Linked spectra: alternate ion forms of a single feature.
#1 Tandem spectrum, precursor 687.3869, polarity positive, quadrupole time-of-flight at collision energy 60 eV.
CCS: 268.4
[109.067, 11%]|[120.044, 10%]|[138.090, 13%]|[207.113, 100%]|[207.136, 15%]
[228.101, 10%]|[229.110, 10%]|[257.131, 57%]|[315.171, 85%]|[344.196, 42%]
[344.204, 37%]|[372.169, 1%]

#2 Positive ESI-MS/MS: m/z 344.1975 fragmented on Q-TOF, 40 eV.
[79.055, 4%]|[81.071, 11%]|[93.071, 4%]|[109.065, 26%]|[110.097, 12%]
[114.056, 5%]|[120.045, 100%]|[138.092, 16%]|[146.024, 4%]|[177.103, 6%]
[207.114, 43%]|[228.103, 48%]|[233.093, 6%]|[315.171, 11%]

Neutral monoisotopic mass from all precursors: 343.1898 from 687.3869 as [2M+H]+; 343.1902 from 344.1975 as [M+H]+.
formula	C19H25N3O3
fragments	from the [M+H]+ precursor, 228.103 C14H14NO2+; 207.114 C11H15N2O2+; 138.092 C8H12NO+; 120.045 C7H6NO+; 109.065 C7H9O+
name	N-[4-(morpholine-4-carbonyl)phenyl]-6-azaspiro[2.5]octane-1-carboxamide
smiles	O=C(Nc1ccc(C(=O)N2CCOCC2)cc1)C1CC12CCNCC2
